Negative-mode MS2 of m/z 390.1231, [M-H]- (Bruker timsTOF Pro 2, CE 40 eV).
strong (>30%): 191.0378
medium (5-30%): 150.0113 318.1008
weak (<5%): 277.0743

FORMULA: C19H22ClN3O4
SMILES: Cc1nn(-c2ccc(Cl)cc2)cc1C(=O)N(CCC(=O)O)C1CCOCC1
